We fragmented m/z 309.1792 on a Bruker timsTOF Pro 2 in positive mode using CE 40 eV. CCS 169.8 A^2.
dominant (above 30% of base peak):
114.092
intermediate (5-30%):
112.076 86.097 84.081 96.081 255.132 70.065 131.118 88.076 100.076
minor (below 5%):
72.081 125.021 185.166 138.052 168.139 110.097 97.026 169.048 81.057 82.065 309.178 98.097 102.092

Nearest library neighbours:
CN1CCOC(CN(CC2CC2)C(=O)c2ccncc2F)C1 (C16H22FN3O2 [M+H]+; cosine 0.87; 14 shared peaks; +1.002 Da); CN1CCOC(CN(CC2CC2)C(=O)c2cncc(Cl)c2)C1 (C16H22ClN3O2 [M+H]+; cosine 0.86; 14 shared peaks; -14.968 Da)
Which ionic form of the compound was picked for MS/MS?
[M+H]+
Empirical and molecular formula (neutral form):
C14H23F3N2O2
Identify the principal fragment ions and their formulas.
114.092 C6H12NO+, 112.076 C6H10NO+, 96.081 C6H10N+, 86.097 C5H12N+, 84.081 C5H10N+
Canonical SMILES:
CN1CCOC(CN(CC2CC2)C(=O)CCC(F)(F)F)C1
